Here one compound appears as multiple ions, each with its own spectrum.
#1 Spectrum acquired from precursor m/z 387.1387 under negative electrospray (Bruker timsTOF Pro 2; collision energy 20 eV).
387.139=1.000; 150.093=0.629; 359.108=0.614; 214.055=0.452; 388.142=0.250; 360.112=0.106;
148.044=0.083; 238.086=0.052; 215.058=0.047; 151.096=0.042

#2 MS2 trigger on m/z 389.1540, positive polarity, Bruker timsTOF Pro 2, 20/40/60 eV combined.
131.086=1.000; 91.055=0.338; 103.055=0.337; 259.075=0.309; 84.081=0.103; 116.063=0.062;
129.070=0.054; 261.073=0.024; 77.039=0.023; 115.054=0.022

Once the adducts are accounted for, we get 388.1460 from 387.1387 as [M-H]-; 388.1467 from 389.1540 as [M+H]+.
Q: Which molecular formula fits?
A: C20H24N2O4S
Q: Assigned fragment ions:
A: from the [M-H]- precursor, 359.108 C18H19N2O4S-, 238.086 C15H12NO2-, 214.055 C9H12NO3S-, 148.044 C5H10NO2S-
Q: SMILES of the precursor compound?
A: O=C(NC1(c2ccccc2)CCC1)c1ccc(S(=O)(=O)N2CCCCC2)o1
Q: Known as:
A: N-(1-phenylcyclobutyl)-5-(piperidine-1-sulfonyl)furan-2-carboxamide
